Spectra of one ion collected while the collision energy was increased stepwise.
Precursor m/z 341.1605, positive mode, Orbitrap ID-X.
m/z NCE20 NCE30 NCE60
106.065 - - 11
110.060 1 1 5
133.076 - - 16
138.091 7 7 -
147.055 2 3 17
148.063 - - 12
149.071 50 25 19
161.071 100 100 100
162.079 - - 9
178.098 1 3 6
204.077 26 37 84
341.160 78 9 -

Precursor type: [M+H]+
For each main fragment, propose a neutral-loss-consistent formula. 204.077 C10H10N3O2+, 161.071 C9H9N2O+, 149.071 C8H9N2O+, 148.063 C8H8N2O+, 147.055 C8H7N2O+, 133.076 C8H9N2+, 106.065 C7H8N+
Based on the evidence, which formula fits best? C18H20N4O3
Any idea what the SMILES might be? CCOc1ccccc1NC(=O)NCc1ccc(-c2ccnn2C)o1
